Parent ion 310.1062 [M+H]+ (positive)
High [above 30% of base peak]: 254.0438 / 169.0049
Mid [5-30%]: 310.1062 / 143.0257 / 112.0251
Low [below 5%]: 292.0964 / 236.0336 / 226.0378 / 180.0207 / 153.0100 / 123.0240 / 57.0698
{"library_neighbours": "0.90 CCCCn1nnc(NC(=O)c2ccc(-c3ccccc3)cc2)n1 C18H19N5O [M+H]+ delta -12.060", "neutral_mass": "309.0993", "formula": "C13H16ClN5O2", "precursor_ion": "C13H17ClN5O2+", "fragments": "254.0438 C9H9ClN5O2+, 169.0049 C8H6ClO2+, 112.0251 C2H2N5O+", "neutral_losses": "C4H8 (butene) to 254.0438", "smiles": "c1c(C(=O)Nc2nnn(CCCC)n2)ccc(OC)c1Cl", "name": "N-(2-butyl-2H-tetrazol-5-yl)-3-chloro-4-methoxybenzamide", "instrument": "Orbitrap ID-X", "collision_energy": "30% (normalized)"}
